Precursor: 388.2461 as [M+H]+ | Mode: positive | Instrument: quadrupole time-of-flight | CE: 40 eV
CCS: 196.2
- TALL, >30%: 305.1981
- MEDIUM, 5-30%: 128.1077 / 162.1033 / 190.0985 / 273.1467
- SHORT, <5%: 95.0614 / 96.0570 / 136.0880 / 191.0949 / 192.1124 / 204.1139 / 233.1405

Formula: C19H29N7O2
Smiles: C1CN(C(=O)C2CN(Cc3ncnn3C)CC2c2cnn(C)c2)C(C)(C)CO1
